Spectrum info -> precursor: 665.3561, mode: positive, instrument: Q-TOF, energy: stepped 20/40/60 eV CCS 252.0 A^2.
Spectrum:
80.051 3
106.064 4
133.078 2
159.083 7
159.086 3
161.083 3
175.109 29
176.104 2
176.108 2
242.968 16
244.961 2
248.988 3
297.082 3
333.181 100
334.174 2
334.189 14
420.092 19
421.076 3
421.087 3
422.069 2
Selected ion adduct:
[2M+H]+
Best-fit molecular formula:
C18H24N2O4
Does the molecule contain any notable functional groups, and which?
carboxylic acid; amide; alcohol; tertiary amine; benzene ring; pyrrolidine
Report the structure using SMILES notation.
C1(c2ccccc2C)CC1C(=O)N1CC(O)C(N(C)CC(=O)O)C1
